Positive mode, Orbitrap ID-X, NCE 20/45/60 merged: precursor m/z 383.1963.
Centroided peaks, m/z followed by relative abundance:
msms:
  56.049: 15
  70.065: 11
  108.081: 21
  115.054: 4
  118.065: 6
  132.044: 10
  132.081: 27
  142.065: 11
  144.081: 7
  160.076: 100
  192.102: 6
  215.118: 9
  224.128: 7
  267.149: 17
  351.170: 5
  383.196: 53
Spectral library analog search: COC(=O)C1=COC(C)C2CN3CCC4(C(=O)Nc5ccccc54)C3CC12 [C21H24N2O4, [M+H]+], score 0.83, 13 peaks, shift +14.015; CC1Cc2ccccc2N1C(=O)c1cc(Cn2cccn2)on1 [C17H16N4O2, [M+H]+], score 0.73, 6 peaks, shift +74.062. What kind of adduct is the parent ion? [M+H]+. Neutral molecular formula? C22H26N2O4. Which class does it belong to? Organoheterocyclic compounds / Indolizidines. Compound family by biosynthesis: Alkaloids > Tryptophan alkaloids. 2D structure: C=CC1CN2CCC3(C(=O)Nc4ccccc43)C2CC1C(=COC)C(=O)OC. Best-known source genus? Uncaria.
